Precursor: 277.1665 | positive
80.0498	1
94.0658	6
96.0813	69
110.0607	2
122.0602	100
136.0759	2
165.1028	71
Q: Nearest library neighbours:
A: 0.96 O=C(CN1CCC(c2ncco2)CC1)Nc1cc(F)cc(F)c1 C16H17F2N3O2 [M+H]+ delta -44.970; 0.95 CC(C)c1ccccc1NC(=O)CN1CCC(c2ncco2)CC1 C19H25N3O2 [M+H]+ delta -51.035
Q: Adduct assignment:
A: [M+H]+
Q: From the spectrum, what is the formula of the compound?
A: C14H20N4O2
Q: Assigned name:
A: 4-(1,3-oxazol-2-yl)-1-{[3-(propan-2-yl)-1,2,4-oxadiazol-5-yl]methyl}piperidine
Q: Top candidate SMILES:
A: CC(C)c1noc(CN2CCC(c3ncco3)CC2)n1
Q: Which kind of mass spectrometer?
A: Bruker timsTOF Pro 2
Q: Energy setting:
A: 40 eV
Q: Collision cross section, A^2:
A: 164.3
